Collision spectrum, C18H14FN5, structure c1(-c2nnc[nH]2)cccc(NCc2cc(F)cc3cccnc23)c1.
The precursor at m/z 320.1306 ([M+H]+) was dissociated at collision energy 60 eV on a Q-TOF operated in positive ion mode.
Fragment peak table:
- TALL (> 30 %): 133.0454, 140.0500, 160.0564
- MEDIUM (5–30 %): 113.0388, 134.0422, 159.0483
- SHORT (≤ 5 %): 107.0298, 158.0406
Ion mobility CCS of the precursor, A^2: 173.7
